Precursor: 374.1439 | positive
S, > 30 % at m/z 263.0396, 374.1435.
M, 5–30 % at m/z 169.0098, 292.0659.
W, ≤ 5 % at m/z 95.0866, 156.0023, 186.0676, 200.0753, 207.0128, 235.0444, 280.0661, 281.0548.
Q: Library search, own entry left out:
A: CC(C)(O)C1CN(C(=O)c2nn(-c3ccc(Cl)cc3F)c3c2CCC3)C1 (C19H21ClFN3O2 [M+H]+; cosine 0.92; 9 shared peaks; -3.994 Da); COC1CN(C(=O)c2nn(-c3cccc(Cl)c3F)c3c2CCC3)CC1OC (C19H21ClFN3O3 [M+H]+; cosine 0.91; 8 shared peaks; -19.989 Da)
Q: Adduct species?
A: [M+H]+
Q: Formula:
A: C20H21ClFN3O
Q: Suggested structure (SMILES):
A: O=C(c1nn(-c2ccc(Cl)cc2F)c2c1CCC2)N1CCCC1C1CC1
Q: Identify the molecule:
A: 1-[1-(4-chloro-2-fluorophenyl)-1H,4H,5H,6H-cyclopenta[c]pyrazole-3-carbonyl]-2-cyclopropylpyrrolidine
Q: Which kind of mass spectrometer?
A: Bruker timsTOF Pro 2
Q: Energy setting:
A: stepped 20/40/60 eV
Q: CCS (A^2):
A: 190.8
